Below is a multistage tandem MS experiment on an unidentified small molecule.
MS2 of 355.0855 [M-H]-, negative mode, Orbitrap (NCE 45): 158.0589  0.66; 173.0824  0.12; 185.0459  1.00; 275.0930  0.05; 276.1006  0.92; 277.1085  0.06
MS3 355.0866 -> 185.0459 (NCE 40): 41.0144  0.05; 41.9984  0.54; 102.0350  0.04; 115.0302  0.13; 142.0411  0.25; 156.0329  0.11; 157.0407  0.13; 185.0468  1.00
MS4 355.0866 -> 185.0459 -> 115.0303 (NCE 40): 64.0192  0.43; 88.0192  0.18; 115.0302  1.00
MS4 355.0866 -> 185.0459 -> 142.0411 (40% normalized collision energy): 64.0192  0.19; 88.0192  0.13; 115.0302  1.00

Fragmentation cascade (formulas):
C17H15N4O3S- -(C8H10O2S)-> C9H5N4O- -(CHNO)-> C8H4N3-
{"formula": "C17H16N4O3S", "smiles": "CS(=O)(=O)Cc1ccc(C(=O)Nc2cccc(-c3ncn[nH]3)c2)cc1"}
